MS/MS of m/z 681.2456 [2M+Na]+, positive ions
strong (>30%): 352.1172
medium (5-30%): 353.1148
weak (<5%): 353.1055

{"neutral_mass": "329.1288", "formula": "C16H16FN5O2", "instrument": "Bruker timsTOF Pro 2", "collision_energy": "20 eV", "ccs": "244.2"}
